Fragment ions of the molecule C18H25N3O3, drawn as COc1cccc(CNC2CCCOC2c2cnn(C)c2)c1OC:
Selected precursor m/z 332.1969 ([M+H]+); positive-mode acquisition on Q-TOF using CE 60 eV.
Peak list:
m/z,RelativeIntensity
65.0391,0.05
77.0386,0.08
78.0459,0.05
79.0541,0.03
91.0547,0.60
95.0608,0.04
105.0340,0.03
106.0414,0.03
110.0606,0.06
135.0448,1.00
136.0525,0.99
CCS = 177.3
